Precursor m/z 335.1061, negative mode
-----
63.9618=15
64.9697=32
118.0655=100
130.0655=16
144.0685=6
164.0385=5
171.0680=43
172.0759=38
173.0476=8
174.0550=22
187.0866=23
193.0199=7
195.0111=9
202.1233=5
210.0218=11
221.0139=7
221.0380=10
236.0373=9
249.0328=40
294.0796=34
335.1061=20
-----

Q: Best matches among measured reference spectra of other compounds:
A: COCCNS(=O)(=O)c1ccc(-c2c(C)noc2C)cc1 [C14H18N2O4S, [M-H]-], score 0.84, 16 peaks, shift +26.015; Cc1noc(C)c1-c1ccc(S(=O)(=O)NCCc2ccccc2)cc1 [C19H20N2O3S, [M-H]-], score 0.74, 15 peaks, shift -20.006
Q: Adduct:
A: [M-H]-
Q: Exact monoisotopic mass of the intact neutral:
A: 336.1144
Q: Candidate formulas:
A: C16H23ClF2OS (+2.2 ppm), C22H15F3 (+2.4 ppm), C16H20N2O4S (-3.0 ppm); 40 CHNOPSFCl formulas within 5 ppm
Q: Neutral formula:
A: C16H20N2O4S
Q: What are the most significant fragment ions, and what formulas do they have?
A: 294.0796 C14H16NO4S-, 249.0328 C11H9N2O3S-, 221.0380 C10H9N2O2S-, 210.0218 C9H8NO3S-, 172.0759 C11H10NO-, 130.0655 C9H8N-, 64.9697 HO2S-, 63.9618 O2S-
Q: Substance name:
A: 4-(3,5-DIMETHYL-1,2-OXAZOL-4-YL)-N-[(OXOLAN-2-YL)METHYL]BENZENE-1-SULFONAMIDE
Q: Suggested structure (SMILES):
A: Cc1noc(C)c1-c1ccc(S(=O)(=O)NCC2CCCO2)cc1
Q: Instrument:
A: Orbitrap ID-X
Q: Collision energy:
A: 45% (normalized)
